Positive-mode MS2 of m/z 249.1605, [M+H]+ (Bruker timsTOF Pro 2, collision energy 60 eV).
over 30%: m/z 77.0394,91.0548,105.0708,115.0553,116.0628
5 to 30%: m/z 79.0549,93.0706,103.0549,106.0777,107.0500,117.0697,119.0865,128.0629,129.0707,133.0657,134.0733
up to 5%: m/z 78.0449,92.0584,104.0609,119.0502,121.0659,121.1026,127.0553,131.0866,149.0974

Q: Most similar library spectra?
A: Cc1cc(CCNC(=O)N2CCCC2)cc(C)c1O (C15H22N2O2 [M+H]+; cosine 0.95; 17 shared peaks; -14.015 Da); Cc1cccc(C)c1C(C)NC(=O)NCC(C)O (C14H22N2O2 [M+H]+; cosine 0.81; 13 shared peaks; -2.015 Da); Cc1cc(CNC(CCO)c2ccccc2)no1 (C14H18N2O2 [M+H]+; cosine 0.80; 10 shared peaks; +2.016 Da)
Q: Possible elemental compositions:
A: C7H20N8S (+0.2 ppm), C11H21FN2O3 (-1.6 ppm), C14H20N2O2 (+3.0 ppm), C12H25O3P (-3.7 ppm), C13H25ClO2 (-4.4 ppm); 7 CHNOPSFCl formulas within 10 ppm
Q: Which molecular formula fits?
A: C14H20N2O2
Q: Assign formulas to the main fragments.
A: 116.0628 C9H8+, 115.0553 C9H7+, 105.0708 C8H9+, 91.0548 C7H7+, 77.0394 C6H5+
Q: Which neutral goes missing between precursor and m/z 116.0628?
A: C5H13N2O2
Q: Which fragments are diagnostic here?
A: 107.0500 = hydroxybenzyl; 91.0548 = benzyl/tropylium; 77.0394 = phenyl
Q: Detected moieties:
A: phenol; urea; benzene ring
Q: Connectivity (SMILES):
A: C=CCNC(=O)NCCc1cc(C)c(O)c(C)c1
